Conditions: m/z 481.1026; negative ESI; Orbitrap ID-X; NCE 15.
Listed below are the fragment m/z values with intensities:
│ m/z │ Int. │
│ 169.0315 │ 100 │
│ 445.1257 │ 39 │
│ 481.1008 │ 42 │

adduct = [M+Cl]-
candidate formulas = C22H26N2O4S2 (-0.4 ppm), C23H27O5PS (+3.4 ppm), C15H23N6O8P (+3.8 ppm); 144 CHNOPSFCl formulas within 5 ppm
formula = C22H26N2O4S2
neutral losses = ClH (hydrogen chloride) to 445.1257
smiles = CCc1ccc(S(=O)(=O)C2CS(=O)(=O)CC2NCCc2c[nH]c3ccccc23)cc1
